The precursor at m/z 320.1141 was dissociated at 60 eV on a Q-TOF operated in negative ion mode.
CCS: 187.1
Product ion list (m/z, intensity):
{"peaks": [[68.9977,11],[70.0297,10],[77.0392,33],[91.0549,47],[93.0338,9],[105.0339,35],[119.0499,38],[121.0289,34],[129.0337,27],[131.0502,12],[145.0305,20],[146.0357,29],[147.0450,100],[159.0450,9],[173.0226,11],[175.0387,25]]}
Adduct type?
[M-H]-
From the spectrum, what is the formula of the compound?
C16H19NO6
Which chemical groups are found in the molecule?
carboxylic acid, amide, alcohol, benzene ring
Candidate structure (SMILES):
CC(O)(CNC(=O)C1CC1c1ccc2c(c1)OCCO2)C(=O)O
